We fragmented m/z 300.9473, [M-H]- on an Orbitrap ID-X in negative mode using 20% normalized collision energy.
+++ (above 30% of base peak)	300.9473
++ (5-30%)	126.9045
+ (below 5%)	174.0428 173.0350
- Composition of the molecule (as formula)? C9H7IN2O2
- Predicted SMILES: COC(=O)c1ccc2c(I)[nH]nc2c1
